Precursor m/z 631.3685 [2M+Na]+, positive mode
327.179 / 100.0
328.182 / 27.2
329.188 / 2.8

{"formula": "C16H24N4O2", "precursor_ion": "C32H48N8NaO4+", "instrument": "Bruker timsTOF Pro 2", "collision_energy": "20 eV", "ccs": "255.0"}
